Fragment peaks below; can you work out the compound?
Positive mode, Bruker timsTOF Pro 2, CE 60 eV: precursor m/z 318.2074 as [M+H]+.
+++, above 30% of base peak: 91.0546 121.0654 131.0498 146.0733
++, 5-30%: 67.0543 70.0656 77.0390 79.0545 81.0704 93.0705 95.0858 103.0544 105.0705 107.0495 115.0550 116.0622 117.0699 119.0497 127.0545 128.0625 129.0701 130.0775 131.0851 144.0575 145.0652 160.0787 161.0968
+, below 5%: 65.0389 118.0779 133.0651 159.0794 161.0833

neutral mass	317.1991
precursor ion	C19H28NO3+
fragments	146.0733 C10H10O+, 131.0498 C9H7O+, 121.0654 C8H9O+, 91.0546 C7H7+, 70.0656 C4H8N+
diagnostic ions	91.0546 = benzyl/tropylium, 70.0656 = pyrrolinium (proline/pyrrolidine immonium)
formula	C19H27NO3
rdbe	7
groups	amide, alcohol, methoxy, benzene ring, pyrrolidine
smiles	COc1ccccc1C1CCCN1C(=O)CC1(O)CCCCC1
